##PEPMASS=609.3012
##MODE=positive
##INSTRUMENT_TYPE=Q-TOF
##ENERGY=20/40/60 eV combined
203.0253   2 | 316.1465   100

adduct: [2M+Na]+
formula: C15H23N3OS
precursor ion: C30H46N6NaO2S2+
name: 1-[cyclopropyl(1,3-thiazol-2-yl)methyl]-3-[(1-propylcyclopropyl)methyl]urea
smiles: CCCC1(CNC(=O)NC(c2nccs2)C2CC2)CC1
